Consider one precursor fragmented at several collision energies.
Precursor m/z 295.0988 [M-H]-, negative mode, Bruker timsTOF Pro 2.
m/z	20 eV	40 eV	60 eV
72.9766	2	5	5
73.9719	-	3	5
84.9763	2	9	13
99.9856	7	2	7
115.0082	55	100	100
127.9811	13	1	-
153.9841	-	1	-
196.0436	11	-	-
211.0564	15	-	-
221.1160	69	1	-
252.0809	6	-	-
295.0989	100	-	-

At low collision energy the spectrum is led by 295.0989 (C11H15N6O2S-); at high energy, 115.0082 (C2H3N4S-) takes over.
Formula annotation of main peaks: 211.0564 C9H11N2O2S-, 196.0436 C9H10NO2S-, 115.0082 C2H3N4S-
Predicted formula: C11H16N6O2S
Compound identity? N-(3-tert-butyl-1,2-oxazol-5-yl)-2-[(1-methyl-1H-1,2,3,4-tetrazol-5-yl)sulfanyl]acetamide
Which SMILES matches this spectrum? Cn1nnnc1SCC(=O)Nc1cc(C(C)(C)C)no1
